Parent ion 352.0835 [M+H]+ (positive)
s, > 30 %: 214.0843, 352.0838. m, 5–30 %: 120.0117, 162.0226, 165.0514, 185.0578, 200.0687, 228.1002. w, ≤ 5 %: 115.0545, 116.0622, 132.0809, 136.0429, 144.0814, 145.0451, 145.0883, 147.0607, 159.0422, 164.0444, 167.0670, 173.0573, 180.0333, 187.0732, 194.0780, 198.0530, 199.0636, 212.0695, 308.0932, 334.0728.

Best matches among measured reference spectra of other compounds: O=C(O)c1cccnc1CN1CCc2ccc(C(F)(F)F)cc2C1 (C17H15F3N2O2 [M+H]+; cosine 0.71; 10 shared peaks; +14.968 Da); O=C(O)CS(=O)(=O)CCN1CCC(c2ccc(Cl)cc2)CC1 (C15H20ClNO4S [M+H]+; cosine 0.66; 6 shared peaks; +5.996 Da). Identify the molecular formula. C14H16F3NO4S. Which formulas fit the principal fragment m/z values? 228.1002 C12H13F3N+, 214.0843 C11H11F3N+, 200.0687 C10H9F3N+, 165.0514 C10H7F2+, 120.0117 C3H6NO2S+. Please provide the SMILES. O=C(O)CS(=O)(=O)CCN1CCc2ccc(C(F)(F)F)cc2C1. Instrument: Bruker timsTOF Pro 2. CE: stepped 20/40/60 eV. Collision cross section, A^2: 175.8.
